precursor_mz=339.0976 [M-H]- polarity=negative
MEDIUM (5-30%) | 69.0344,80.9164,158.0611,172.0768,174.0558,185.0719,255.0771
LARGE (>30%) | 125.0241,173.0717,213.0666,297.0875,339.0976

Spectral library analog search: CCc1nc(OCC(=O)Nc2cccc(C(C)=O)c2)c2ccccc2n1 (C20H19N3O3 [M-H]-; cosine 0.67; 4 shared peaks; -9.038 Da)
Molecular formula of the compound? C18H16N2O5
Annotate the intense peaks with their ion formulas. 297.0875 C16H13N2O4-; 213.0666 C12H9N2O2-; 173.0717 C10H9N2O-; 158.0611 C10H8NO-; 125.0241 C6H5O3-
SMILES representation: Cc1cc(=O)c(OCC(=O)Nc2ccc3c(C)cc(=O)[nH]c3c2)co1
Instrument: Orbitrap ID-X, MSn scans merged into one pseudo-MS2
Which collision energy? NCE 20/30/40/60 merged
